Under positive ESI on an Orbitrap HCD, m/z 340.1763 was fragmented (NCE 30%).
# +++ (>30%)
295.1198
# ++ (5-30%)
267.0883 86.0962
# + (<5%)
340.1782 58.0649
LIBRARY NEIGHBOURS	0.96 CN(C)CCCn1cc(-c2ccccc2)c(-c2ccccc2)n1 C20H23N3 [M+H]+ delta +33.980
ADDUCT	[M+H]+
FORMULA	C18H21N5O2
FRAGMENTS	295.1198 C16H15N4O2+, 267.0883 C14H11N4O2+, 86.0962 C5H12N+
NAME	RET-IN-3
SMILES	CN(C)CCCNc1ccn2ncc(-c3ccc4c(c3)OCO4)c2n1
